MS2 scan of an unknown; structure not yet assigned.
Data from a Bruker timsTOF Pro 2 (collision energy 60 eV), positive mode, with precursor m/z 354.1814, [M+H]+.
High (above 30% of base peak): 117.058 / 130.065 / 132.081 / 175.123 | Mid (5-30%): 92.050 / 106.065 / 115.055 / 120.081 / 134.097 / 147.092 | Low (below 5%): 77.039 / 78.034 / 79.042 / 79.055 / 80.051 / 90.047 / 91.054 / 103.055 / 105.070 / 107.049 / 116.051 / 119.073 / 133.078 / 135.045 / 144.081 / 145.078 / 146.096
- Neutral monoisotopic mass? 353.1739
- Fragment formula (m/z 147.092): C9H11N2+
- What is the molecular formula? C20H23N3O3
- Anyone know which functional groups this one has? carboxylic acid; amide; tertiary amine; benzene ring; pyridine; pyrrolidine
- Annotation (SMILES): CC(C(=O)NCc1ccc(C(=O)O)cc1)N1CCC(c2cccnc2)C1
